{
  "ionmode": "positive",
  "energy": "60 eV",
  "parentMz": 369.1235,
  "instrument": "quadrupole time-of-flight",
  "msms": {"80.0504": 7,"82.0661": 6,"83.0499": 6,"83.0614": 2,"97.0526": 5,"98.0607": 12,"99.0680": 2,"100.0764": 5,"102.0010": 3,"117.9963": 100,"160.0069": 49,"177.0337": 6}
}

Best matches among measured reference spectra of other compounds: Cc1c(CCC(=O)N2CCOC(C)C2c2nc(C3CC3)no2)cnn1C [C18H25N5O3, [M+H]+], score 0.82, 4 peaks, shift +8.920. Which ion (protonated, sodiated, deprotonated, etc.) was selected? [M+H]+. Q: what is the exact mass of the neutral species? 368.1154. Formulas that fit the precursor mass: C15H20N4O5S (+2.1 ppm), C13H22F2N4O2S2 (+2.7 ppm), C14H22ClF5O3 (-4.2 ppm), C10H20F4N4O4S (+5.7 ppm), C20H20N2O3S (-8.8 ppm); 118 CHNOPSFCl formulas within 10 ppm. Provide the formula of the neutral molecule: C15H20N4O5S. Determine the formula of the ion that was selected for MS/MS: C15H21N4O5S+. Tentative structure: Cc1noc(C)c1S(=O)(=O)NCC1CCC(c2nc(C3CC3)no2)O1.
